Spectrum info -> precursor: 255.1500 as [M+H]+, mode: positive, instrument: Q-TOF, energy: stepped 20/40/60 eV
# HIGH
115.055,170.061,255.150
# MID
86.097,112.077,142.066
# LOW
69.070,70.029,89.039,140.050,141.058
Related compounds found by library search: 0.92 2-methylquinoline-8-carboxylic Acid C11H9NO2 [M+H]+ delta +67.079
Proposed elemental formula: C16H18N2O
Molecular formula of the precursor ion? C16H19N2O+
Which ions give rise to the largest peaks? 170.061 C11H8NO+, 142.066 C10H8N+, 112.077 C6H10NO+, 86.097 C5H12N+, 69.070 C5H9+
Predicted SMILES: c1(-c2c[nH]cc2C(=O)N2CC(CC)C2)ccccc1
